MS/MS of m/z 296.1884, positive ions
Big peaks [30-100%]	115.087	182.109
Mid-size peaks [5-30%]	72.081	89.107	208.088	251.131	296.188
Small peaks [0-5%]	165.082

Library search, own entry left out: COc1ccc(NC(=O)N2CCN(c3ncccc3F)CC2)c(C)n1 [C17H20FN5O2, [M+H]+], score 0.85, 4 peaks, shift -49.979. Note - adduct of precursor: [M+H]+. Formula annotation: C14H22FN5O. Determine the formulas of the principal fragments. 251.131 C12H16FN4O+, 208.088 C10H11FN3O+, 182.109 C9H13FN3+, 115.087 C5H11N2O+, 89.107 C4H13N2+. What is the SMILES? CN(C)CCNC(=O)NC1CCN(c2ncccc2F)C1. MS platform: Orbitrap ID-X. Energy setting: NCE 20.
